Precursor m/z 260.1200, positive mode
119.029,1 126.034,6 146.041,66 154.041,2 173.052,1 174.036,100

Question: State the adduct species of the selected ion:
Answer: [M+H]+
Question: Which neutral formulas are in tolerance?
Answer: C6H16ClF2N7 (+1.3 ppm), C14H14FN3O (+2.4 ppm), C6H18FN5O3S (+5.0 ppm), C14H17N3S (-6.2 ppm), C7H11F2N9 (+8.4 ppm); 15 CHNOPSFCl formulas within 10 ppm
Question: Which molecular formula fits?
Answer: C14H14FN3O
Question: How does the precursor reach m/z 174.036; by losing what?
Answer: C4H10N2
Question: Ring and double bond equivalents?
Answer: 9
Question: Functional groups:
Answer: amide; secondary amine; benzene ring; pyridine; piperazine; aryl fluoride
Question: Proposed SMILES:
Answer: N1(C(=O)c2cc(F)cc3cccnc23)CCNCC1
Question: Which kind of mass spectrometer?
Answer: Bruker timsTOF Pro 2
Question: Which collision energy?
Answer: 40 eV
Question: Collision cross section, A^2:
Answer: 154.9
